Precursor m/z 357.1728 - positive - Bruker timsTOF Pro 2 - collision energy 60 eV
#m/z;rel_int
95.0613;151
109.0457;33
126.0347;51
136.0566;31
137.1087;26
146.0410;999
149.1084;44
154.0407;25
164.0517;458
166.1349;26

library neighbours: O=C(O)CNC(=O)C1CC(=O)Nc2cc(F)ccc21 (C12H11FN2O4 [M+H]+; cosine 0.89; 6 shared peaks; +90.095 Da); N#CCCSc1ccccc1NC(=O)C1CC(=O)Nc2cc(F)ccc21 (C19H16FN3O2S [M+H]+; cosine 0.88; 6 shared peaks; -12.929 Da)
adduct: [M+H]+
candidate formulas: C19H21FN4O2 (+1.9 ppm), C11H22F6N4O2 (+2.3 ppm), C11H20N10O4 (-3.9 ppm), C14H21F5N4O (+5.5 ppm); 63 CHNOPSFCl formulas within 10 ppm
formula: C19H21FN4O2
fragments: 164.0517 C9H7FNO+; 146.0410 C9H5FN+; 109.0457 C7H6F+
groups: amide, lactam, benzene ring, pyrrolidine, pyrazole, aryl fluoride
smiles: Cn1cc(CC2CCN(C(=O)C3CC(=O)Nc4cc(F)ccc43)C2)cn1
